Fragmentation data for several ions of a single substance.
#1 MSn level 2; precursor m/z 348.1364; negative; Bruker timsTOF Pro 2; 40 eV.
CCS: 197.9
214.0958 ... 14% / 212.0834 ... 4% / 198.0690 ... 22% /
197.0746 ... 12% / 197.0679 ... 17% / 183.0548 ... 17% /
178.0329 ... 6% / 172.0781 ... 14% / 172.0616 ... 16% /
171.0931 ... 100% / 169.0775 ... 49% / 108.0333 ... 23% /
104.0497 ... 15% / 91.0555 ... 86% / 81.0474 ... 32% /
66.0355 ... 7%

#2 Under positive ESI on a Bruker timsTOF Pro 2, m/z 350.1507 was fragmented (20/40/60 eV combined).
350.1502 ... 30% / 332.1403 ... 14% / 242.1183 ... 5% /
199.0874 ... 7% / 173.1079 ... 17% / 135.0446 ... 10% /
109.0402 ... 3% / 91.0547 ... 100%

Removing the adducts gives 349.1437 from 348.1364 as [M-H]-; 349.1434 from 350.1507 as [M+H]+.
formula	C20H19N3O3
fragments	from the [M-H]- precursor, 171.0931 C11H11N2-, 169.0775 C11H9N2-, 108.0333 C5H4N2O-, 91.0555 C7H7-, 81.0474 C4H5N2-
smiles	Cc1c(C(=O)NCc2cccc(C(=O)O)c2)cnn1Cc1ccccc1
